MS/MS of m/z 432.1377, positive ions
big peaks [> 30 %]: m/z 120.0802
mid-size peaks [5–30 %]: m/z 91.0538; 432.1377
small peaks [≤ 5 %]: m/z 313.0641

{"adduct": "[M+H]+", "neutral_mass": "431.1304", "formula": "C24H21N3O3S", "precursor_ion": "C24H22N3O3S+", "fragments": "120.0802 C8H10N+; 91.0538 C7H7+", "smiles": "N#Cc1c(NC(=O)C2COc3ccccc3O2)sc2c1CCN(Cc1ccccc1)C2", "instrument": "Orbitrap ID-X", "collision_energy": "NCE 20%"}
